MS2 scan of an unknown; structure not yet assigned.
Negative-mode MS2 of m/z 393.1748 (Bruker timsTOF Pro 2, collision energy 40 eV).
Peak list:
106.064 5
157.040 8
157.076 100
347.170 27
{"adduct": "[M+HCOO]-", "neutral_mass": "348.1762", "formula": "C18H22F2N4O", "rdbe": "9", "groups": "amide; tertiary amine; benzene ring; piperidine; pyrazole", "smiles": "Cc1ccccc1-n1cc(C(=O)NC2CCN(CC(F)F)CC2)cn1"}
